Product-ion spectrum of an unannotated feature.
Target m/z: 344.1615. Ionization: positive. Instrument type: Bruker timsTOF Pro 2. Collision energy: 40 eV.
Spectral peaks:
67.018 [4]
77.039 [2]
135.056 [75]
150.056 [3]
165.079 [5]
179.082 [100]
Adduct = [M+H]+
Precursor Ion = C18H22N3O4+
Formula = C18H21N3O4
Smiles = COc1ccc2c(c1)OCCN2C(=O)c1n[nH]c2c1CC(C)OC2C
